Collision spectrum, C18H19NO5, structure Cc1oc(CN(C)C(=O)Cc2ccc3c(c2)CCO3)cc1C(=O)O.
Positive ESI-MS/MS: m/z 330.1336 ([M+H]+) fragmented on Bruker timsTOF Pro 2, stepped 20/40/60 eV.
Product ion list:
mz[79.018]=8
mz[93.034]=6
mz[121.029]=51
mz[133.065]=17
mz[139.039]=100
mz[192.102]=21
mz[204.102]=6
mz[330.135]=3
